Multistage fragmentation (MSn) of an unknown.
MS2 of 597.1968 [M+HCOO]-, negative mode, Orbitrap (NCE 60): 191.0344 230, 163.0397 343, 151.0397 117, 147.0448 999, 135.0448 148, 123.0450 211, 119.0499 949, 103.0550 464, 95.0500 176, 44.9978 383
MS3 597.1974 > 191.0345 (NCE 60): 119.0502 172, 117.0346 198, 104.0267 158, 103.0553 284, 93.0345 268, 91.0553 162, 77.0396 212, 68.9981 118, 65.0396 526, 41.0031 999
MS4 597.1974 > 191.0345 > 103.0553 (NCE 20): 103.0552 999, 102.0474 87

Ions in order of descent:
C31H33O12- -(C21H26O8)-> C10H7O4- -(C2O4)-> C8H7-
formula	C30H32O10
smiles	CC(C)=CC(O)C12OC1C(=O)C1=C(C2=O)C2OC(C)C1C1C(C)OC=C3C(=O)C4(C(O)C=C(C)C)OC4C(=O)C321
